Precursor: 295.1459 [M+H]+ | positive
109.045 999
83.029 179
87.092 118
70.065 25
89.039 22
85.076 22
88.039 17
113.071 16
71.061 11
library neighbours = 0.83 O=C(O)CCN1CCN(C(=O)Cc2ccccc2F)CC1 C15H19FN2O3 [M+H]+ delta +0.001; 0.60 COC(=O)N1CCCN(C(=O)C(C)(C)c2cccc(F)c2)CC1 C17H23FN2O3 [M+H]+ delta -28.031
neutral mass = 294.1380
formula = C15H19FN2O3
precursor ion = C15H20FN2O3+
diagnostic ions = 109.045 = fluorobenzyl
smiles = CCOC(=O)N1CCN(C(=O)Cc2ccccc2F)CC1
name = ethyl 4-[2-(2-fluorophenyl)acetyl]piperazine-1-carboxylate
instrument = Bruker timsTOF Pro 2
collision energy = 60 eV
ccs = 169.0
